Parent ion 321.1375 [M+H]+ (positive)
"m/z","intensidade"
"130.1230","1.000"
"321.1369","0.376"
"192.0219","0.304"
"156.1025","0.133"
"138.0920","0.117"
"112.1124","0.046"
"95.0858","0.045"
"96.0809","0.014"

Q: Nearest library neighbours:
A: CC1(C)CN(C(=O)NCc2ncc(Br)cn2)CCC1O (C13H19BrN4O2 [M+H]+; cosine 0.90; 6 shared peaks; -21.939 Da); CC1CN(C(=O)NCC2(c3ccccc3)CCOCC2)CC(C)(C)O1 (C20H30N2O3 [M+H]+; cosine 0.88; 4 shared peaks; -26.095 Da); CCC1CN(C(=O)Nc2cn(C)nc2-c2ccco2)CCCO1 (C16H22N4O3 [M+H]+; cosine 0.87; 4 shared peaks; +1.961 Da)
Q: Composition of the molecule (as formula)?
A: C17H21ClN2O2
Q: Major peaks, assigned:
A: 192.0219 C10H7ClNO+; 156.1025 C8H14NO2+; 138.0920 C8H12NO+; 130.1230 C7H16NO+; 112.1124 C7H14N+
Q: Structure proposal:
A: Cc1cc(Cl)cc2cc(C(=O)N3CCC(CO)CC3C)[nH]c12
Q: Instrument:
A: Bruker timsTOF Pro 2
Q: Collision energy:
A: 20 eV
Q: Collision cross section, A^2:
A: 180.4
